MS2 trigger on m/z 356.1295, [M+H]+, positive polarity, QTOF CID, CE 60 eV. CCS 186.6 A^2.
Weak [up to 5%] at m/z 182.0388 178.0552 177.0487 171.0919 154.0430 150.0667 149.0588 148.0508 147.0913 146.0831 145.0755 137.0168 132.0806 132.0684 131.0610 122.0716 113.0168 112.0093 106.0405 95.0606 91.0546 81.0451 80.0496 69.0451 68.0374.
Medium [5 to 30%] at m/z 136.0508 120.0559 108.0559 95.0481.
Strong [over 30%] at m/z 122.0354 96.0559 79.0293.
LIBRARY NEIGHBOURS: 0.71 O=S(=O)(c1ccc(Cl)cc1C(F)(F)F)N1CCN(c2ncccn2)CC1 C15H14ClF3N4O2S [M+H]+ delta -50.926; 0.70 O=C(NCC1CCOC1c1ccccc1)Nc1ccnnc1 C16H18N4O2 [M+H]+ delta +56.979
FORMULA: C16H17N7OS
FRAGMENTS: 136.0508 C6H6N3O+, 122.0354 C5H4N3O+, 120.0559 C6H6N3+, 96.0559 C4H6N3+, 79.0293 C4H3N2+
SMILES: Cc1ccc(-n2nnnc2SC(C)C(=O)Nc2ncccn2)c(C)c1
